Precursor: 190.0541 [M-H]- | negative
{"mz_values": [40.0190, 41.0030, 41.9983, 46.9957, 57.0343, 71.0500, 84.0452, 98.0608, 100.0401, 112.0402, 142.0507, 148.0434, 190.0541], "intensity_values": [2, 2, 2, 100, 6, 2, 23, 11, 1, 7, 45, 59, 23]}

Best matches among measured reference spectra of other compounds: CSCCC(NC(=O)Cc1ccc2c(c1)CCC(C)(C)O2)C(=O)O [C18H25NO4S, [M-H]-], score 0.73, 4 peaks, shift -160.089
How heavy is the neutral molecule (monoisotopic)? 191.0616
Candidate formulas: C7H13NO3S (-1.2 ppm), C5H7F2N5O (-2.6 ppm), C8H6FN5 (+3.4 ppm)
What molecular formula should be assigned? C7H13NO3S
Total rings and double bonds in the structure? 2
Annotated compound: N-Acetyl-L-methionine
Structure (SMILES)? CSCCC(NC(C)=O)C(=O)O
Instrument: Orbitrap ID-X, MSn scans merged into one pseudo-MS2
Which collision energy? NCE 20/30/40/60 merged
